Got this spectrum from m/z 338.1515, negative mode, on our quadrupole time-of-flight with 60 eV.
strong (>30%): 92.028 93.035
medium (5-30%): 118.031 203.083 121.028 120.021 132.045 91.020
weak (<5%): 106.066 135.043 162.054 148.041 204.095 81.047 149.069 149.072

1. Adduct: [M-H]-
2. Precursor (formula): C19H20N3O3-
3. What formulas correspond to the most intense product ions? 203.083 C11H11N2O2-; 118.031 C7H4NO-; 93.035 C6H5O-
4. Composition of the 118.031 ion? C7H4NO-
5. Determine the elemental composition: C19H21N3O3
6. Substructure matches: amide, phenol, benzene ring, pyridine, piperazine
7. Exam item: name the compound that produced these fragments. 4-[4-(4-ethylpyridine-2-carbonyl)piperazine-1-carbonyl]phenol
8. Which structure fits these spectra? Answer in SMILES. CCc1ccnc(C(=O)N2CCN(C(=O)c3ccc(O)cc3)CC2)c1
